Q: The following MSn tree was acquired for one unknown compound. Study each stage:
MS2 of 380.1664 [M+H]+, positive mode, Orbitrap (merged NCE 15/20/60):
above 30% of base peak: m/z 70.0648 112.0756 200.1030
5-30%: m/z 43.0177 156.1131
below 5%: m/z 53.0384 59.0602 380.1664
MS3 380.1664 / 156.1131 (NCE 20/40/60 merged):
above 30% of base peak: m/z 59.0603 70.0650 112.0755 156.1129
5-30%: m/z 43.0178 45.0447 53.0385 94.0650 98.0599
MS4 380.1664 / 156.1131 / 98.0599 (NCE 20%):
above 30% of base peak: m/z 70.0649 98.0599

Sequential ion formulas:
C14H26N3O9+, minus C7H12O8 gives C7H14N3O+, minus C2H6N2 gives C5H8NO+
Formula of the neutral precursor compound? C14H25N3O9
Proposed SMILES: CC1OC(OC2C(O)C(O)C(O)C(O)C2O)C(N)CC1N=C(N)C(=O)O
Best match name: Kasuminl
Taxa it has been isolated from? Streptomyces kasugaensis, Streptomyces celluloflavus
